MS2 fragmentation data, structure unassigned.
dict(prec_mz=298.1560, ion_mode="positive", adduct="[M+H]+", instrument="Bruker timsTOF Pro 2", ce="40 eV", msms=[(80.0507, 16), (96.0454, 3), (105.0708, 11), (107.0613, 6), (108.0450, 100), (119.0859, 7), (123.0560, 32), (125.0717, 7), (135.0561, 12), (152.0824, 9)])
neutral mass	297.1477
precursor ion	C17H20N3O2+
fragments	123.0560 C6H7N2O+, 108.0450 C6H6NO+, 80.0507 C5H6N+
formula	C17H19N3O2
rdbe	10
groups	amide, benzene ring, pyrimidine
smiles	Cc1ccccc1CCC(=O)N1CCc2nc[nH]c(=O)c2C1
